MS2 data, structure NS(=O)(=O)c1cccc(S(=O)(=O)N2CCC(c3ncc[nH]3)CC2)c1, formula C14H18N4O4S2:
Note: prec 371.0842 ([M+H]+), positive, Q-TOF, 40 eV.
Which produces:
peak_list:
  82.053: 6
  82.066: 15
  95.061: 53
  108.069: 8
  109.076: 8
  150.103: 21
  267.135: 6
  371.085: 100
Ion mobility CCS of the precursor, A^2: 179.3
